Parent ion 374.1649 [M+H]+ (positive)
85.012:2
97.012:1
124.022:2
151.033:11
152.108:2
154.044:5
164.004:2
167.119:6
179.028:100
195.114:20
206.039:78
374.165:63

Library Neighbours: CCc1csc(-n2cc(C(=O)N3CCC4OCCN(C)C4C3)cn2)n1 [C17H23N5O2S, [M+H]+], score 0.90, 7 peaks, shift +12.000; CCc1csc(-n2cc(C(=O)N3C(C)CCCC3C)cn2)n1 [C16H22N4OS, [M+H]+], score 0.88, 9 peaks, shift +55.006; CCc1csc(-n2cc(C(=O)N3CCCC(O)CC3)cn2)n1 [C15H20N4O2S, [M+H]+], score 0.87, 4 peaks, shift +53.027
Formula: C18H23N5O2S
Fragments: 206.039 C9H8N3OS+; 195.114 C10H15N2O2+; 167.119 C9H15N2O+
Groups: amide; lactam; piperidine; pyrazole; thiazole
Smiles: CCc1csc(-n2cc(C(=O)N3CCC4(CCN(C)C4=O)CC3)cn2)n1
Instrument: Bruker timsTOF Pro 2
Collision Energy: stepped 20/40/60 eV
Ccs: 194.4
